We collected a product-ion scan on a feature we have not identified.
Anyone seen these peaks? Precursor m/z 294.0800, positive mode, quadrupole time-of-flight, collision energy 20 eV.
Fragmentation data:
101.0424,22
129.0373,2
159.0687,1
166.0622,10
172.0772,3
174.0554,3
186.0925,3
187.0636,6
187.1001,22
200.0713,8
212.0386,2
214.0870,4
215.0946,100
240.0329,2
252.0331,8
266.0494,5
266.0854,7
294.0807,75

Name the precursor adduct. [M+H-CH3OH]+
Annotated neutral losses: CO (carbon monoxide) to 266.0854
Formula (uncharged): C15H19NO5S
Give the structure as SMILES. COC(C(=O)N1CCOc2ccc(S(C)(=O)=O)cc21)C1CC1
